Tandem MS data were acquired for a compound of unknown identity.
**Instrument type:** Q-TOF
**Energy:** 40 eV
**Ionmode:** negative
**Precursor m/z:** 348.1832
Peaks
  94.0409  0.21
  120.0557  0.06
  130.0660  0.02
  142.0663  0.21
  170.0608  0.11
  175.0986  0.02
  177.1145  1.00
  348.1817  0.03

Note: [M-H]- assumed; M = 348.1832 + 1.0073 = 349.1905 Da.
Candidates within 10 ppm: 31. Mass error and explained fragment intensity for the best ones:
C20H23N5O +0.6 ppm, 100%
C17H24FN5O2 -2.7 ppm, 100%
C18H28N3O2P -4.1 ppm, 100%
C19H28ClN3O -4.6 ppm, 100%
Coverage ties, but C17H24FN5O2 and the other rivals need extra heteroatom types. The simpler C20H23N5O is right (+0.6 ppm; RDBE 12).
MS2 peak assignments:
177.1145 C9H13N4-, loss of C11H9NO
170.0608 C11H8NO-, loss of C9H14N4
142.0663 C10H8N-, loss of C10H14N4O
120.0557 C6H6N3-, loss of C14H16N2O
94.0409 C4H4N3-, loss of C16H18N2O
Parts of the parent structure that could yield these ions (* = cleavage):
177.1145 *N1CCC(Nc2cccnn2)CC1
170.0608 *C(=O)Cc1c[nH]c2cccc(C)c12
142.0663 *Cc1c[nH]c2cccc(C)c12
94.0409 *Nc1cccnn1
Thus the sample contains 2-(4-methyl-1H-indol-3-yl)-1-{4-[(pyridazin-3-yl)amino]piperidin-1-yl}ethan-1-one (C20H23N5O), drawn as [nH]1cc(CC(=O)N2CCC(Nc3cccnn3)CC2)c2c(C)cccc12.
